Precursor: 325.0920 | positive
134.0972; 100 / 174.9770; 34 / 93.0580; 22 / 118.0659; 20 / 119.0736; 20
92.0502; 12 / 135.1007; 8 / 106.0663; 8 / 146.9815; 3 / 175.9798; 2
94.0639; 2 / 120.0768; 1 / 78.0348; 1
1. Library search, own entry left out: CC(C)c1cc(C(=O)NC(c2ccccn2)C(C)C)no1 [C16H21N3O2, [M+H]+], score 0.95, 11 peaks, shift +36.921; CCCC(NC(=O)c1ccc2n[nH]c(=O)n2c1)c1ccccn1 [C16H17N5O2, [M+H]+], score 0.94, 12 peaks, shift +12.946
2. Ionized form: [M+H]+
3. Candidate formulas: C16H15ClF2N2O (+1.9 ppm), C9H17FN6O2S2 (+2.7 ppm), C7H19F2N4O4PS (+4.5 ppm), C11H18ClFN4O2S (+7.5 ppm), C11H12N6O6 (+8.9 ppm); 74 CHNOPSFCl formulas within 10 ppm
4. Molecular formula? C16H15ClF2N2O
5. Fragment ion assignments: 174.9770 C7H2ClF2O+
6. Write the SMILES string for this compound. CC(C)C(NC(=O)c1cc(F)c(F)cc1Cl)c1ccccn1
7. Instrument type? Bruker timsTOF Pro 2
8. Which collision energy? 40 eV
9. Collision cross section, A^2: 169.7
